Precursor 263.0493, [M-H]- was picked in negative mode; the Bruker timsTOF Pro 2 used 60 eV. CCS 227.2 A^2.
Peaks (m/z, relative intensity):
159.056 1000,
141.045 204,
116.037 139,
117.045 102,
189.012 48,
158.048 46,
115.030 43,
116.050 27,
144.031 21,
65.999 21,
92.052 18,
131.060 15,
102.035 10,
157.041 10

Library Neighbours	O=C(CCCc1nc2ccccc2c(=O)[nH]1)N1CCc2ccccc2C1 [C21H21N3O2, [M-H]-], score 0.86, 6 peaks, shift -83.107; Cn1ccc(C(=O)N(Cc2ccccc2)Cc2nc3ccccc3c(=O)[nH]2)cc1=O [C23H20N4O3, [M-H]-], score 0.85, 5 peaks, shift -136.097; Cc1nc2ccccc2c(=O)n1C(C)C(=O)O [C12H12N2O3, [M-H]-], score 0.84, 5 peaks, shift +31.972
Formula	C12H12N2O3S
Precursor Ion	C12H11N2O3S-
Fragments	159.056 C9H7N2O-; 141.045 C9H5N2-; 117.045 C7H5N2-
Smiles	CC(SCc1nc2ccccc2c(=O)[nH]1)C(=O)O
